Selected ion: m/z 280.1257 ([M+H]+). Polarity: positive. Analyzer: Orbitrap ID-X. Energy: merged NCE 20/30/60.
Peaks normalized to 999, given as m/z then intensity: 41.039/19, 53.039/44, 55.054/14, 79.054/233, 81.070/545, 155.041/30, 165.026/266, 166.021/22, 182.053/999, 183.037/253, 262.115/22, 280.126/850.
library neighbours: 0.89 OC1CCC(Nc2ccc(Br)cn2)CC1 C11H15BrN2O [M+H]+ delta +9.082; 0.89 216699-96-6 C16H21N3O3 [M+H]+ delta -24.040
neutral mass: 279.1183
formula: C14H15F2N3O
rdbe: 8
smiles: c1(F)cc2ncc(NC3CCC(O)CC3)nc2cc1F
name: (1r,4r)-4-[(6,7-difluoroquinoxalin-2-yl)amino]cyclohexan-1-ol
